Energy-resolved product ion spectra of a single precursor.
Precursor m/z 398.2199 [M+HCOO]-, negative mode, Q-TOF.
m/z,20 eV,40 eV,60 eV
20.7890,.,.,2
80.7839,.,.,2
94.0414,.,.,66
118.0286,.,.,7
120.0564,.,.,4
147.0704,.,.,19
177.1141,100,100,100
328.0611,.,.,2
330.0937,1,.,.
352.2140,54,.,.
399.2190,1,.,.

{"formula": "C20H27N5O", "smiles": "c1cnnc(NC2CCN(C(=O)NC(C)CCc3ccccc3)CC2)c1"}
